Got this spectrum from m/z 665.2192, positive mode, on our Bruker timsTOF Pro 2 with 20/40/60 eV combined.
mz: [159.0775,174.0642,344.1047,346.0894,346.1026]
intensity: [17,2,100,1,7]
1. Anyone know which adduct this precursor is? [2M+Na]+
2. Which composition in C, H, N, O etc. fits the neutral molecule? C15H19N3O3S
3. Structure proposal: CCOc1ccc(S(=O)(=O)Cc2nnc(C3CC3)n2C)cc1
